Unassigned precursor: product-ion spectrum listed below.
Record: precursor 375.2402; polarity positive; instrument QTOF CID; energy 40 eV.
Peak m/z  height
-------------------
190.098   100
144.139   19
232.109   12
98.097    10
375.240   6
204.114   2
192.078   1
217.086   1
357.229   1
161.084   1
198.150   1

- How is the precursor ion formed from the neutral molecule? [M+H]+
- What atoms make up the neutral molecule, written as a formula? C20H30N4O3
- Give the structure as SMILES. CCOCC1CCCN(C(=O)CCc2c(C)nc3c(c2C)c(=O)[nH]n3C)C1
